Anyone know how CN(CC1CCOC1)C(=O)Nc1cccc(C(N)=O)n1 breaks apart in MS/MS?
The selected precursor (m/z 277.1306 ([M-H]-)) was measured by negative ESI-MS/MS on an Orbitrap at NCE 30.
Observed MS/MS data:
Strong (30-100%)	162.0304 [C7H4N3O2-], 41.9981 [CNO-]
Medium (5-30%)	234.1244 [C12H16N3O2-], 119.0247 [C6H3N2O-], 93.0454 [C5H5N2-]
